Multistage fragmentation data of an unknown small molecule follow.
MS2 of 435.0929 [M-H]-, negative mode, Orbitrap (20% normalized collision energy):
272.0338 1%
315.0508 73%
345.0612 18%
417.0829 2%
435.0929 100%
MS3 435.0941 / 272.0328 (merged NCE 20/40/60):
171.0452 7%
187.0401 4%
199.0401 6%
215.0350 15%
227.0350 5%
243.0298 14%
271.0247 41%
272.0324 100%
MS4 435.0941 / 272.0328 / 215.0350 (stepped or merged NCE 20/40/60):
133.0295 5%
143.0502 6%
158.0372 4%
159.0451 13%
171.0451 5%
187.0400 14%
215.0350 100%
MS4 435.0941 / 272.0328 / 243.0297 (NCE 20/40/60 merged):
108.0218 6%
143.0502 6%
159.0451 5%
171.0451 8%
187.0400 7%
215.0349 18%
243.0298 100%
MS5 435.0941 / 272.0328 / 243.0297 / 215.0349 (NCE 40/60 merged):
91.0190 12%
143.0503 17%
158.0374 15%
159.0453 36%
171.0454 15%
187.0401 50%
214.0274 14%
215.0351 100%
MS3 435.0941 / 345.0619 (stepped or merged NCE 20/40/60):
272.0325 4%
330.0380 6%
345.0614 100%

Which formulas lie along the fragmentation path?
C20H19O11-, minus C6H11O5 gives C14H8O6-, minus C2HO2 gives C12H7O4-
C20H19O11-, minus C6H11O5 gives C14H8O6-, minus CHO gives C13H7O5-, minus CO gives C12H7O4-
C20H19O11-, minus C3H6O3 gives C17H13O8-
{"formula": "C20H20O11", "class": "Organoheterocyclic compounds > Benzopyrans", "np_class": "Shikimates and Phenylpropanoids > Xanthones", "name": "7-O-Methylmangiferin", "smiles": "COc1cc2c(=O)c3c(O)c(C4OC(CO)C(O)C(O)C4O)c(O)cc3oc2cc1O"}
